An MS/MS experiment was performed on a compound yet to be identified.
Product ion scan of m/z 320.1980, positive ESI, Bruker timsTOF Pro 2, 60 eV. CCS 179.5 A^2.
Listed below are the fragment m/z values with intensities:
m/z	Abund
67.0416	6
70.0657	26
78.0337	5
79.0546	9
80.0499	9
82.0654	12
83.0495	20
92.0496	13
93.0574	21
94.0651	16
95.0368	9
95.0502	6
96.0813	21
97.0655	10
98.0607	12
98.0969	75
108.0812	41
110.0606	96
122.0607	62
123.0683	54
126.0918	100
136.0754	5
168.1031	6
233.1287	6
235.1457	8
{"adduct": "[M+H]+", "formula": "C17H25N3O3", "groups": "amide; alcohol; methoxy; tertiary amine; pyridine; piperidine", "smiles": "COc1ccnc(CN2CCC(C(O)C(=O)NC3CC3)CC2)c1"}
